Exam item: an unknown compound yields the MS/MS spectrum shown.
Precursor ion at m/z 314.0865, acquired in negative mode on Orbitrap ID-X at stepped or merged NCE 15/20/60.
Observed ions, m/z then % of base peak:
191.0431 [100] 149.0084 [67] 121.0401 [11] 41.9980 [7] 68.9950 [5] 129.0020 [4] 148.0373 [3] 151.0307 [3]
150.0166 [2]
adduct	[M-H]-
neutral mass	315.0943
precursor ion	C12H11F3N5O2-
fragments	121.0401 C6H5N2O-, 41.9980 CNO-
diagnostic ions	41.9980 = cyanate
formula	C12H12F3N5O2
rdbe	8
groups	amide; pyrazole; trifluoromethyl
smiles	CC(C(=O)Nc1cnn(C)c1)n1nc(C(F)(F)F)ccc1=O
